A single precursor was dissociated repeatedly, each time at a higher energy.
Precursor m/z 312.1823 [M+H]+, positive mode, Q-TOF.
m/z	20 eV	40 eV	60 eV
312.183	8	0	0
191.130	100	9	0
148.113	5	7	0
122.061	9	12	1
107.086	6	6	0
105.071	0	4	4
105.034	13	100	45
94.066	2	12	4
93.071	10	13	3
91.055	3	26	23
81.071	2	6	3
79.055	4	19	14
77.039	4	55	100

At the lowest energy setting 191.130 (C10H15N4+) is the base peak; at the highest, 77.039 (C6H5+) is.
Question: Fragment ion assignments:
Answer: 191.130 C10H15N4+, 122.061 C7H8NO+, 105.034 C7H5O+, 94.066 C6H8N+, 79.055 C6H7+, 77.039 C6H5+
Question: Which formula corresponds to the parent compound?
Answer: C17H21N5O
Question: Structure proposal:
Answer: C=C(C)Cn1nnc(C2(NC(=O)c3ccccc3)CCCC2)n1
